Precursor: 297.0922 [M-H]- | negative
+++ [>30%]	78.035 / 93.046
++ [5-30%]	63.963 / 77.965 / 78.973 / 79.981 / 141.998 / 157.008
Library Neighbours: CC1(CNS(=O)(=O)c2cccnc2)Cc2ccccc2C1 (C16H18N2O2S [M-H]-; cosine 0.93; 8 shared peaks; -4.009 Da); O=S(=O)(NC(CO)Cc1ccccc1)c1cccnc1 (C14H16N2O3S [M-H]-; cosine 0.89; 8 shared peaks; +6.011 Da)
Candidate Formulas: C12H16FN4O2P (0.0 ppm), C8H13F3N6O3 (-2.2 ppm), C13H18N2O4S (+2.5 ppm), C16H15ClN4 (+3.2 ppm); 44 CHNOPSFCl formulas within 10 ppm
Formula: C13H18N2O4S
Fragments: 141.998 C5H4NO2S-; 78.973 HNO2S-; 78.035 C5H4N-
Rdbe: 6
Groups: carboxylic acid; sulfonamide; pyridine
Smiles: S(=O)(=O)(NCC1CCC(C(=O)O)CC1)c1cccnc1
Instrument: Bruker timsTOF Pro 2
Collision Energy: 60 eV
Ccs: 173.0
